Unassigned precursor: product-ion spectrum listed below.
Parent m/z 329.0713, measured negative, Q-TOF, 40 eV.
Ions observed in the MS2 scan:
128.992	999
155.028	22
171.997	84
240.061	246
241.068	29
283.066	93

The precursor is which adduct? [M+HCOO]-. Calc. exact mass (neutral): 284.0728. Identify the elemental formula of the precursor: C14H15ClFN2O4-. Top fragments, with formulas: 283.066 C13H13ClFN2O2-; 240.061 C12H12ClFNO-; 128.992 C6H3ClF-. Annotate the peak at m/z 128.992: C6H3ClF-. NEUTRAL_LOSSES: CH2O2 (formic acid from the adduct) to 283.066. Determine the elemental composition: C13H14ClFN2O2. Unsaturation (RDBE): 7. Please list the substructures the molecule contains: amide, benzene ring, pyrrolidine, aryl fluoride, aryl chloride. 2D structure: CC1CN(C(=O)c2ccc(Cl)c(F)c2)CC1C(N)=O. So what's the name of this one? (3S,4S)-1-(4-chloro-3-fluorobenzoyl)-4-methylpyrrolidine-3-carboxamide.
